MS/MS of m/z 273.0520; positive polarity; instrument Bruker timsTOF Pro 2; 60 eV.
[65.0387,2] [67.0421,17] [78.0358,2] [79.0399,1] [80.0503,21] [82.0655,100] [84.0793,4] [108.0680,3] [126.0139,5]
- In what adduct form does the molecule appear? [M+H-NH3]+
- Which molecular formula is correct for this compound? C8H14F3N3O3S
- Annotate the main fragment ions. 84.0793 C5H10N+; 82.0655 C5H8N+; 67.0421 C4H5N+
- What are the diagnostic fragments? 84.0793 = tetrahydropyridinium (piperidine type)
- Please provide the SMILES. NS(=O)(=O)N1CCC(C(=O)NCC(F)(F)F)CC1
- Name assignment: 1-sulfamoyl-N-(2,2,2-trifluoroethyl)piperidine-4-carboxamide
